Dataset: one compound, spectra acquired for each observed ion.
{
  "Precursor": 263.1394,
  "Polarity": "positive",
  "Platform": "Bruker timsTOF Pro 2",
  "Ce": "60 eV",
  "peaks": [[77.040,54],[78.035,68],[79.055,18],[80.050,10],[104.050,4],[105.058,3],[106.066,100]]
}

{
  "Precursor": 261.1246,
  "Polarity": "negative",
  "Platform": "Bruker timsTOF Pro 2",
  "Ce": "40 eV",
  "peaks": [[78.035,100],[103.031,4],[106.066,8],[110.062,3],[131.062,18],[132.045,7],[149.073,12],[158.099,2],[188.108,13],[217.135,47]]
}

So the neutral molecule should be 262.1321 from 263.1394 as [M+H]+, 262.1319 from 261.1246 as [M-H]-.
formula	C14H18N2O3
fragments	from the [M-H]- precursor, 217.135 C13H17N2O-; 188.108 C12H14NO-; 149.073 C8H9N2O-; 131.062 C8H7N2-; 78.035 C5H4N-
smiles	CCc1cccnc1C(=O)N1CC(C)C(C(=O)O)C1
